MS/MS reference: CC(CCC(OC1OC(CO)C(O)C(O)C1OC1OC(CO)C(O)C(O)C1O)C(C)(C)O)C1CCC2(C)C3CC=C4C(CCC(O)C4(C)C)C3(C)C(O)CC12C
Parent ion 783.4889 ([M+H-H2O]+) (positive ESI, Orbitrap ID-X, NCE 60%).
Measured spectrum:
large (>30%)	85.0280 [C4H5O2+]
medium (5-30%)	81.0696 [C6H9+], 93.0696 [C7H9+], 95.0851 [C7H11+], 105.0696 [C8H9+], 107.0850 [C8H11+], 119.0850 [C9H11+], 121.1005 [C9H13+], 133.1008 [C10H13+]
